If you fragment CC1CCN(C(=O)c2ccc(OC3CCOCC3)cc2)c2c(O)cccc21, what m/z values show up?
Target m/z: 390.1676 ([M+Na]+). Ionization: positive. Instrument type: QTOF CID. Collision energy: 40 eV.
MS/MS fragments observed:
149.023|14
160.100|3
162.068|5 C10H10O2+
220.147|10
249.136|12 C14H19NO3+
251.091|4 C14H14NNaO2+
266.119|100 C17H16NO2+
350.175|93 C22H24NO3+
390.163|6
Collision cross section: 210.2
